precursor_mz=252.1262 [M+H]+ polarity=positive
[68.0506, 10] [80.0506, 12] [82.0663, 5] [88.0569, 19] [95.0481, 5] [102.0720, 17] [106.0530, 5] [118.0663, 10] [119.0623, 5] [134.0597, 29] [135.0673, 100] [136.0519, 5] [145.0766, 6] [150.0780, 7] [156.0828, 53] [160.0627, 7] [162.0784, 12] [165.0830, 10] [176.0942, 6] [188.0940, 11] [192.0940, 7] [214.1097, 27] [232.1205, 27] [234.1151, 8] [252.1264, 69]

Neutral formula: C11H14FN5O. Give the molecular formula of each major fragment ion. 234.1151 C11H13FN5+; 232.1205 C11H14N5O+; 118.0663 C5H9FNO+; 102.0720 C5H9FN+; 88.0569 C4H7FN+; 82.0663 C5H8N+; 68.0506 C4H6N+. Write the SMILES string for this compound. Cc1nnc2ccc(N3CC(F)CC3CO)nn12. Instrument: Bruker timsTOF Pro 2. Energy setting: 40 eV. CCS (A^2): 154.3.
